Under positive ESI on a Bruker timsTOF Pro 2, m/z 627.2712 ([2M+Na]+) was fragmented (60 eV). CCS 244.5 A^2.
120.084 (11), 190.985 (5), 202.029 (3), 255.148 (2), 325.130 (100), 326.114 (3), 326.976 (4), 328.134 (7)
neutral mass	302.1413
formula	C12H22N4O3S
smiles	CCC(CC)CN(CC)C(=O)c1c[nH]nc1S(N)(=O)=O
